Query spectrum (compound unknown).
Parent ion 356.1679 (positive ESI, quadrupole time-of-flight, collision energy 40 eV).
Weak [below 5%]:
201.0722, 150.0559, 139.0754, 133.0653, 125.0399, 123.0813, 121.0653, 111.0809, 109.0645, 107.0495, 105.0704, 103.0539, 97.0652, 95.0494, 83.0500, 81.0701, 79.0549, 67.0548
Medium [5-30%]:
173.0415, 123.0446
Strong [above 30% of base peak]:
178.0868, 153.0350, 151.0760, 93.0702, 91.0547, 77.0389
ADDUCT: [M+H]+
FORMULA: C18H23F2NO4
GROUPS: amide, benzene ring
SMILES: CCOc1cccc(CNC(=O)C2CC23CCOCC3)c1OC(F)F
